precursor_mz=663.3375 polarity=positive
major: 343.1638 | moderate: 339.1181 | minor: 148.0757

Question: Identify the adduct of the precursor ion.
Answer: [2M+Na]+
Question: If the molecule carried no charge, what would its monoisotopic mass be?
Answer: 320.1736
Question: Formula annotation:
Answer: C17H24N2O4
Question: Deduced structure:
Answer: CCOc1ccccc1CNC(=O)N1CCC(C)C(C(=O)O)C1
Question: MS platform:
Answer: Bruker timsTOF Pro 2
Question: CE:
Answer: 40 eV
Question: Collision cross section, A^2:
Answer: 243.3
